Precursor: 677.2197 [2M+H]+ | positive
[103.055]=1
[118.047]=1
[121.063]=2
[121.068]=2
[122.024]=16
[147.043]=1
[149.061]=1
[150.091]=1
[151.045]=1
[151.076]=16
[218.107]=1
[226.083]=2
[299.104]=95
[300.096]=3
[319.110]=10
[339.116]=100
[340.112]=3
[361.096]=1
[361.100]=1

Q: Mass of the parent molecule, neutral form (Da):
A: 338.1078
Q: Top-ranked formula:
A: C16H16F2N2O4
Q: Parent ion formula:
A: C32H33F4N4O8+
Q: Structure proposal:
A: COc1cc(CCNC(=O)c2ccc(=O)[nH]c2)ccc1OC(F)F
Q: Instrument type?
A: Bruker timsTOF Pro 2
Q: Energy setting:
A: 20/40/60 eV combined
Q: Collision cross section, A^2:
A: 236.7
